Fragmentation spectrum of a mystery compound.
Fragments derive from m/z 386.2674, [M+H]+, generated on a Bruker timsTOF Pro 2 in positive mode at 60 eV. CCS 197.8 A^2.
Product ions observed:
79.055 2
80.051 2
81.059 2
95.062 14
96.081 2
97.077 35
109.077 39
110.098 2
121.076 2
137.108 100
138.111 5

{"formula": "C20H31N7O", "smiles": "Cc1nc(C(=O)N(C)Cc2cn(C)nc2C(C)C)nc(N2CCC(N)C2)c1C"}
